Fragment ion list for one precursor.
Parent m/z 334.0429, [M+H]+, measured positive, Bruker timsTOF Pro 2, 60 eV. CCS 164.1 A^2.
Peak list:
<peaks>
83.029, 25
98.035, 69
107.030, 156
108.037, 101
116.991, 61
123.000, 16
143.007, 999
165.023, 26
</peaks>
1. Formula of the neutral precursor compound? C12H13ClFN3O3S
2. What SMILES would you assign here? CCCn1c(O)nnc1S(=O)(=O)Cc1ccc(F)cc1Cl
3. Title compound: 5-[(2-chloro-4-fluorophenyl)methanesulfonyl]-4-propyl-4H-1,2,4-triazol-3-ol
